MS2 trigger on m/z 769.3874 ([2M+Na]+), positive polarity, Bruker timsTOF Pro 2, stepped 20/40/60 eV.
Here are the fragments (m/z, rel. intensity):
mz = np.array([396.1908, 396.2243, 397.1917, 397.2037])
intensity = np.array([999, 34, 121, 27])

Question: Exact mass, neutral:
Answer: 373.2002
Question: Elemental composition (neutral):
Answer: C20H27N3O4
